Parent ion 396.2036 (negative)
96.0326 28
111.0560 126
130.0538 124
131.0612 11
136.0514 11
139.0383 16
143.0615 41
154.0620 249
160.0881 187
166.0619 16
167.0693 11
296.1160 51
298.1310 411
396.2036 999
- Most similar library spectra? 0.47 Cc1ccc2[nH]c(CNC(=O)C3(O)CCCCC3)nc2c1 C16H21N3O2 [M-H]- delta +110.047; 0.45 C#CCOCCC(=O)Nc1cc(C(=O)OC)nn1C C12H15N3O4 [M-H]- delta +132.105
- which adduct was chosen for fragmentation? [M-H]-
- Composition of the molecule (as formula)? C21H27N5O3
- Fragmentation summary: 298.1310 C15H16N5O2-; 296.1160 C15H14N5O2-; 160.0881 C9H10N3-; 154.0620 C6H8N3O2-; 143.0615 C9H7N2-; 130.0538 C8H6N2-; 111.0560 C5H7N2O-
- Suggested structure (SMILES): Cc1nn(C)c(OCC2CCCCO2)c1C(=O)NCCc1ccc2cn[nH]c2c1
- MS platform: Bruker timsTOF Pro 2
- CE: 20/40/60 eV combined
- CCS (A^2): 197.8
